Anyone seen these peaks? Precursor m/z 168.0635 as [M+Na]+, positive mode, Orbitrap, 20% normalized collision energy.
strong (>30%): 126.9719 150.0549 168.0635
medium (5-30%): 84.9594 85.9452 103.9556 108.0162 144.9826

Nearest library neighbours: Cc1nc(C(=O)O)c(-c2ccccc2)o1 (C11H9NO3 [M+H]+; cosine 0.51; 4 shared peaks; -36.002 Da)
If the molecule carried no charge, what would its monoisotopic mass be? 145.0739
What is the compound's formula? C6H11NO3
